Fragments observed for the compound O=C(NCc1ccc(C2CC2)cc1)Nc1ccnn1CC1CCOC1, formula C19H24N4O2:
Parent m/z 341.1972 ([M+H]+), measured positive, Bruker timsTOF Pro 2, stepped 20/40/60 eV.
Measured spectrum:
84.0558 10 C3H6N3+
91.0544 17 C7H7+
96.0558 28 C4H6N3+
116.0621 9 C9H8+
131.0861 73 C10H11+
168.1139 88 C8H14N3O+
194.0931 100 C9H12N3O2+
341.1974 84 C19H25N4O2+
CCS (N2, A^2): 184.4
